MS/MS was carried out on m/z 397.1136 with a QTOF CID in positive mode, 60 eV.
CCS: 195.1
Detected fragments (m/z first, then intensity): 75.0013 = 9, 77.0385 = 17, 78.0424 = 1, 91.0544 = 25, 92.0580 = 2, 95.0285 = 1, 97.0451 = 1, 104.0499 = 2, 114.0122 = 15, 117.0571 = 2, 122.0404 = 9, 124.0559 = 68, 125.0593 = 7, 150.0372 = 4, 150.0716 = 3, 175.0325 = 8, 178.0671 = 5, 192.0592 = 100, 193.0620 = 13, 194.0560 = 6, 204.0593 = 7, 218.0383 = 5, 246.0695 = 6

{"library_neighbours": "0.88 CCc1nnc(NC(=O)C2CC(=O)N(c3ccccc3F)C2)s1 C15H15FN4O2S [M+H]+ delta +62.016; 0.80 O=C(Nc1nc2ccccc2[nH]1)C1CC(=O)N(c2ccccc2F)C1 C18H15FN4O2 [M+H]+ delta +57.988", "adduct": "[M+H]+", "formula": "C20H17FN4O2S", "precursor_ion": "C20H18FN4O2S+", "fragments": "192.0592 C9H10N3S+, 124.0559 C7H7FN+, 114.0122 C3H4N3S+, 91.0544 C7H7+, 77.0385 C6H5+", "smiles": "O=C(Nc1nnc(Cc2ccccc2)s1)C1CC(=O)N(c2ccccc2F)C1"}
